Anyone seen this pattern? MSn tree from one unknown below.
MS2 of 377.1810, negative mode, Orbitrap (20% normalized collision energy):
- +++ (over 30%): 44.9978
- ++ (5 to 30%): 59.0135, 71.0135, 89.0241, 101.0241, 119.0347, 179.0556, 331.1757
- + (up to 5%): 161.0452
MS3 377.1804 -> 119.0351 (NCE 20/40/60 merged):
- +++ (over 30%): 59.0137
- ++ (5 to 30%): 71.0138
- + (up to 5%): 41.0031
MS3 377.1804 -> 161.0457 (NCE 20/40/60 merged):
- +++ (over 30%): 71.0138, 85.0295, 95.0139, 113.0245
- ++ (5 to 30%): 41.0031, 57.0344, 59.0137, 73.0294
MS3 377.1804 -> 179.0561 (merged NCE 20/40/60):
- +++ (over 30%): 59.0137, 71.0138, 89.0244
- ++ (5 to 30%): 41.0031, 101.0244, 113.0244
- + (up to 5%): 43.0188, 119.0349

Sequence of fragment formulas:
C17H29O9- -(C13H22O5)-> C4H7O4-
C17H29O9- -(C11H20O4)-> C6H9O5-
C17H29O9- -(C11H18O3)-> C6H11O6-
adduct: [M+HCOO]-
formula: C16H28O7
class: Terpene glycosides
smiles: CC(C)C1=CCC(C)(O)C(OC2OC(CO)C(O)C(O)C2O)C1
